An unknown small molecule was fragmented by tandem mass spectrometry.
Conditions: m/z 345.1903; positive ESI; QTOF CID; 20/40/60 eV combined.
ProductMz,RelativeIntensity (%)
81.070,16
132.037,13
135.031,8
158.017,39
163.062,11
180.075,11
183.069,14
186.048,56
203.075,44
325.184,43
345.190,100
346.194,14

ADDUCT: [M+H]+
NEUTRAL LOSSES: FH (hydrogen fluoride) to 325.184
FORMULA: C16H23F3N4O
SMILES: C1CC(NC(=O)Nc2cnn(CC)c2C(F)(F)F)CC2CCCC12
